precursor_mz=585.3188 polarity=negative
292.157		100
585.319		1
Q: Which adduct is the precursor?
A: [2M-H]-
Q: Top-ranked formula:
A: C16H23NO4
Q: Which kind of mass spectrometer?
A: Bruker timsTOF Pro 2
Q: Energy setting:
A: 20 eV
Q: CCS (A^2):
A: 245.1
